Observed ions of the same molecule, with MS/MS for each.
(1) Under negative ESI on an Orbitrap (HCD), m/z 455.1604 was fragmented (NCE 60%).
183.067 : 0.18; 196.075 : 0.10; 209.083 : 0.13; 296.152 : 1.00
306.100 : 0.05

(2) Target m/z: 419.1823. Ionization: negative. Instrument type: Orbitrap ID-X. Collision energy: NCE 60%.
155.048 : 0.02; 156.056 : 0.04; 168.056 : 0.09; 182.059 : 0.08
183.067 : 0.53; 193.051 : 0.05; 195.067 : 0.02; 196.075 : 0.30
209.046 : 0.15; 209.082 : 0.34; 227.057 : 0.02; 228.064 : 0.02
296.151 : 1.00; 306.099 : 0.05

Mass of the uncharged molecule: 420.1910 from 455.1604 as [M+Cl]-; 420.1896 from 419.1823 as [M-H]-.
Formula	C22H24N6O3
Fragments	from the [M+Cl]- precursor, 306.100 C16H12N5O2-, 296.152 C16H18N5O-, 209.083 C12H9N4-, 183.067 C10H7N4-
Smiles	Nc1c(C(=O)NCc2ccco2)c2nc3ccccc3nc2n1CCN1CCOCC1
